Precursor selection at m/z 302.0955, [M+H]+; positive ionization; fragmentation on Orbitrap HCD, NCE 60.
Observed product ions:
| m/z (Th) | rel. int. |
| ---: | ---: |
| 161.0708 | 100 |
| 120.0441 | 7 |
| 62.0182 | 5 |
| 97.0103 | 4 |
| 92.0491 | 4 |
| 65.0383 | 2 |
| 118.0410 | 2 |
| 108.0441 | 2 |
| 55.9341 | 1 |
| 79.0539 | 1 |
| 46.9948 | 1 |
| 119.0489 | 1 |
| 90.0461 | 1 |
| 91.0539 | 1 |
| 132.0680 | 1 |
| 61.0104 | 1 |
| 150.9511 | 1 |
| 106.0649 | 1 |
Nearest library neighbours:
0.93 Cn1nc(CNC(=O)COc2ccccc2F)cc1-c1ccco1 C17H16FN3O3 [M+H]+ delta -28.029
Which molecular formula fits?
C15H15N3O2S
Interpreted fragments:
161.0708 C9H9N2O+, 97.0103 C5H5S+
Best-matching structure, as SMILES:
Cn1nc(CNC(=O)Cc2cccs2)cc1-c1ccco1
